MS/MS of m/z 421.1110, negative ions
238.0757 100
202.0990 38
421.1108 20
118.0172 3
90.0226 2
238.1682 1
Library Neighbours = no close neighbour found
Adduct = [M-H]-
Formula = C19H23ClN4O3S
Fragments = 238.0757 C11H13ClN3O-; 202.0990 C11H12N3O-
Rdbe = 10
Name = N-[4-({[3-chloro-5-(piperidine-1-carbonyl)pyridin-2-yl]amino}methyl)phenyl]methanesulfonamide
Smiles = CS(=O)(=O)Nc1ccc(CNc2ncc(C(=O)N3CCCCC3)cc2Cl)cc1
Instrument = Bruker timsTOF Pro 2
Collision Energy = 20/40/60 eV combined
Ccs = 203.3
